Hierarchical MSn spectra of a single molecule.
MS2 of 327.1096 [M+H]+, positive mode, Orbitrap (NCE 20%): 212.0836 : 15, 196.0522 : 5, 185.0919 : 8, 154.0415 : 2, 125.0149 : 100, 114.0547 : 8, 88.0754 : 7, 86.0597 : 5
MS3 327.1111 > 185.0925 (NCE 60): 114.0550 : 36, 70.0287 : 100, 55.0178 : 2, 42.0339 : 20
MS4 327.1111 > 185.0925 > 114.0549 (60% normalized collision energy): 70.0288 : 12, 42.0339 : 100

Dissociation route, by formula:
C15H20ClN2O4+ -(C7H7ClO)-> C8H13N2O3+ -(C3H5NO)-> C5H8NO2+
Q: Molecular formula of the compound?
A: C15H19ClN2O4
Q: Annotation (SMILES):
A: O=C(O)CCN(Cc1ccc(Cl)cc1)C(=O)N1CCOCC1
